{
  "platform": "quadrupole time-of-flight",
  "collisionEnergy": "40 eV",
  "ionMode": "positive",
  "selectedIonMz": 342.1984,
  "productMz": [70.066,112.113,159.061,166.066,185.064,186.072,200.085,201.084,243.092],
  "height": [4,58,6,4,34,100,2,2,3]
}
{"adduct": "[M+H]+", "formula": "C20H24FN3O", "smiles": "CC1CCN(CC(=O)NC(c2ccncc2)c2ccc(F)cc2)CC1"}
